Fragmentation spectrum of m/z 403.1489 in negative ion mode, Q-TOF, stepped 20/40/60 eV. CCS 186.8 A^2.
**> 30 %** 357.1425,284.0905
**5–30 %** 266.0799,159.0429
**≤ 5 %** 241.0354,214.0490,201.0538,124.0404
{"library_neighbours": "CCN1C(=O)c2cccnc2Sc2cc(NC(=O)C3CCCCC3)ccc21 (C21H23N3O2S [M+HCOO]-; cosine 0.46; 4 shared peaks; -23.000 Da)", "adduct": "[M+HCOO]-", "formula": "C17H21F3N2O3", "fragments": "357.1425 C17H20F3N2O3-, 284.0905 C14H13F3NO2-, 266.0799 C14H11F3NO-, 159.0429 C8H6F3-", "rdbe": "7", "groups": "amide; alcohol; benzene ring; piperidine; trifluoromethyl", "smiles": "O=C(c1ccc(C(F)(F)F)cc1C)N1CCCC(O)(CC(=O)NC)C1"}
